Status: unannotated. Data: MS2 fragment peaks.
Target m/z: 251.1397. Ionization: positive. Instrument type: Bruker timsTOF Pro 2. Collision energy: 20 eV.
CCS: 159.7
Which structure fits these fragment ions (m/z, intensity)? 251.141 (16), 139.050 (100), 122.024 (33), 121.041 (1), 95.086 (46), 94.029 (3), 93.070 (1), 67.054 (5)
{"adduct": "[M+H]+", "formula": "C13H18N2O3", "smiles": "O=C(NC1CCC(CO)CC1)c1ncccc1O", "name": "3-hydroxy-N-[(1s,4s)-4-(hydroxymethyl)cyclohexyl]pyridine-2-carboxamide"}
